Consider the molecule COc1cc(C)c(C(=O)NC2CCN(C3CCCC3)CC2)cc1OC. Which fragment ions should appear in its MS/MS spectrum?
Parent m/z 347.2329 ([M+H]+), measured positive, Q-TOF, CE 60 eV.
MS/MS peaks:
INTENSE: 121.029, 136.053, 151.076, 179.071. MODERATE: 78.047, 79.054, 80.062, 91.055, 93.034, 107.050, 108.057, 135.045. FAINT: 77.039, 90.047, 106.042.
CCS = 190.1
